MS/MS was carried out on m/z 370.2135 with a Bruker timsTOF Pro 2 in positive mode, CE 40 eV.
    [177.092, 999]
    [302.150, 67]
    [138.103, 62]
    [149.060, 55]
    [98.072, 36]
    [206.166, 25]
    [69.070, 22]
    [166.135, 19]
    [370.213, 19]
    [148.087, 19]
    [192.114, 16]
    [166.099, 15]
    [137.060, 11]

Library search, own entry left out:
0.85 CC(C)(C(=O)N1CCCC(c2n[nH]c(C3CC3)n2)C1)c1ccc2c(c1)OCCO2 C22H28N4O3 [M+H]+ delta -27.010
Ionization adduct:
[M+H]+
Molecular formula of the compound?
C21H27N3O3
Does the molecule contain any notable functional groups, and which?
amide; benzene ring; pyrazole
Please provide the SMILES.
Cc1cc(NC(=O)C(C)(C)c2ccc3c(c2)OCCO3)nn1C(C)C1CC1
